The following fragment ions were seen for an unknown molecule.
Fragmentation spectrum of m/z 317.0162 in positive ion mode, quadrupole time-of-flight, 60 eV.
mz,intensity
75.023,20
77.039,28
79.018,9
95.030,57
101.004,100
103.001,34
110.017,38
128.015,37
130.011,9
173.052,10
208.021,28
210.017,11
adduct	[M+H]+
formula	C12H10ClFN2O3S
smiles	COc1cc(S(=O)(=O)Nc2ccc(Cl)cn2)ccc1F
